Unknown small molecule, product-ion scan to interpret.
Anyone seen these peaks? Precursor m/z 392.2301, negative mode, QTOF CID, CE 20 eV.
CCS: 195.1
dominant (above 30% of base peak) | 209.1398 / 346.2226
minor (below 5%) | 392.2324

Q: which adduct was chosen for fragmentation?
[M+HCOO]-
Which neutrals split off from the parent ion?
CH2O2 (formic acid from the adduct) to 346.2226
Formula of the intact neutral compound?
C18H29N5O2
Name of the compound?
3-[(3,5-diethyl-1,2-oxazol-4-yl)methyl]-1-[1-(1,3,5-trimethyl-1H-pyrazol-4-yl)propyl]urea
Tentative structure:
n1c(C)c(C(CC)NC(=O)NCc2c(CC)noc2CC)c(C)n1C
